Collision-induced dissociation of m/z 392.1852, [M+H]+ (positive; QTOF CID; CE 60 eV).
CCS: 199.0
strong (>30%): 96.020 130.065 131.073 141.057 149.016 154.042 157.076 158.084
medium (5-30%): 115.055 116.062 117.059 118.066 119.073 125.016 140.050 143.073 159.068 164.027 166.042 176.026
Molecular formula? C19H26ClN5O2. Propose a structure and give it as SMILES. N(CC(c1ccccc1Cl)N1CCOCC1)C(=O)c1cn(C(C)(C)C)nn1.
